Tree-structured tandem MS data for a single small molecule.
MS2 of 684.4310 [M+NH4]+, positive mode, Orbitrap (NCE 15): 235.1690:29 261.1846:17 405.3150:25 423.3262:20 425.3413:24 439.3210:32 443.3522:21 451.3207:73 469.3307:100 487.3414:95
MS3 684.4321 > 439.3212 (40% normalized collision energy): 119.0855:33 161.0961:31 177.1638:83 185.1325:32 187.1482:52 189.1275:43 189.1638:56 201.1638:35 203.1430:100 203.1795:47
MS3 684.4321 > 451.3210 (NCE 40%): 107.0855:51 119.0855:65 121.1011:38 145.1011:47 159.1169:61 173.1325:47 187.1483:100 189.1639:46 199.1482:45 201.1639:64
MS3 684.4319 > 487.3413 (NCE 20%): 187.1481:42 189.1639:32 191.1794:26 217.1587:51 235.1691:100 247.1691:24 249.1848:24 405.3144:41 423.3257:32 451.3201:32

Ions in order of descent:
C36H62NO11+ -(C7H19NO8)-> C29H43O3+
C36H62NO11+ -(C6H19NO8)-> C30H43O3+
C36H62NO11+ -(C6H15NO6)-> C30H47O5+
Formula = C36H58O11
Np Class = Terpenoids; Triterpenoids; Oleanane triterpenoids
Smiles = CC1(C)CCC2(C(=O)O)CCC3(C)C(=CCC4C5(C)CC(O)C(OC6OC(CO)C(O)C(O)C6O)C(C)(CO)C5C(O)CC43C)C2C1
Name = 3-(Hexopyranosyloxy)-2,6,23-trihydroxyolean-12-en-28-oic acid
Main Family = Sapotaceae
